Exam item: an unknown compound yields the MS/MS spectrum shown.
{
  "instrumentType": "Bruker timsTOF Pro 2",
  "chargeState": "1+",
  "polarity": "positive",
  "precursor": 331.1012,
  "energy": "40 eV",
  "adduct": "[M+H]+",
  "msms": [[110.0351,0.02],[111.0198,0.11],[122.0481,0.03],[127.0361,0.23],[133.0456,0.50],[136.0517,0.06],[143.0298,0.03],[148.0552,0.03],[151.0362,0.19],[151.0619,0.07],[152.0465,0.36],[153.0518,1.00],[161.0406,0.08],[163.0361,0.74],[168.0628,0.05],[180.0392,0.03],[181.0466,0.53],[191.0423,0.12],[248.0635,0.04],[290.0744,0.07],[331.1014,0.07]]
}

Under [M+H]+, neutral M equals 331.1012 - 1.0073 = 330.0939 Da.
74 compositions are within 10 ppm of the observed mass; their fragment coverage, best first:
C14H17F2N2O3P -1.7 ppm, 100%
C11H18N6O2S2 +2.0 ppm, 100%
C16H12F2N4O2 +3.3 ppm, 100%
C11H10N10O3 +0.6 ppm, 99%
C10H14N6O7 +4.6 ppm, 99%
No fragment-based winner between C16H12F2N4O2 and C11H18N6O2S2; C16H12F2N4O2 is assigned (+3.3 ppm, RDBE 12).
Product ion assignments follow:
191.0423 C10H5F2N2+, loss of C6H8N2O2
153.0518 C9H7F2+, loss of C7H6N4O2
151.0619 C6H7N4O+, loss of C10H6F2O
151.0362 C9H5F2+, loss of C7H8N4O2
127.0361 C7H5F2+, loss of C9H8N4O2
Fragmentation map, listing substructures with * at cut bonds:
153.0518 *C1CC1c1ccc(F)cc1F
151.0362 *C1CC1c1ccc(F)cc1F
127.0361 *C(*)c1ccc(F)cc1F
The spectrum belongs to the C16H12F2N4O2 compound COc1cc(-c2noc(C3CC3c3ccc(F)cc3F)n2)ncn1.
Alternative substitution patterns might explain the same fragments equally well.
